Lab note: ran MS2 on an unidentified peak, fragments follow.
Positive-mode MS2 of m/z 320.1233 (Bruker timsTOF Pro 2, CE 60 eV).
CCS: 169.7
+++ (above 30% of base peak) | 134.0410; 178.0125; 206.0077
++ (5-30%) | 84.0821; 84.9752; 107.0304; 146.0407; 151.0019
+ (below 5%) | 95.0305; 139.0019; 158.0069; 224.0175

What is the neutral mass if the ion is [M+H]+? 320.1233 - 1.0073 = 319.1160 Da.
Accurate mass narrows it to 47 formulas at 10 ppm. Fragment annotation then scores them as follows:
C16H18FN3OS +1.8 ppm, 99%
C9H15F2N9S +6.6 ppm, 96%
C11H21N5O2S2 +7.4 ppm, 95%
Result: C16H18FN3OS explains the most MS/MS signal at +1.8 ppm, RDBE 9.
How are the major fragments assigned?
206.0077 C10H5FNOS+, loss of C6H14N2
178.0125 C9H5FNS+, loss of C7H14N2O
84.0821 C5H10N+, loss of C11H9FN2OS; tetrahydropyridinium (piperidine type)
Suggested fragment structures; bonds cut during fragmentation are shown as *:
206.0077 *C(=O)c1csc(-c2ccccc2F)n1
178.0125 *c1csc(-c2ccccc2F)n1
The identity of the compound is CNC1CCCN(C(=O)c2csc(-c3ccccc3F)n2)C1, formula C16H18FN3OS.
